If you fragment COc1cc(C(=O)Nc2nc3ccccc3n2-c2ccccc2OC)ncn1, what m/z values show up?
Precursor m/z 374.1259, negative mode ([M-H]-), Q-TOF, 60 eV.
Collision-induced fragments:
{"masses": [67.0069, 94.0180, 120.0208, 142.0413, 158.0359, 177.0418, 194.0706, 195.0565, 197.0447, 205.0634, 206.0726, 221.0594, 222.0669, 223.0497, 250.0619, 283.0625],
 "heights": [5, 100, 6, 36, 21, 19, 17, 13, 10, 10, 67, 52, 62, 23, 8, 12]}
CCS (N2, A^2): 190.4
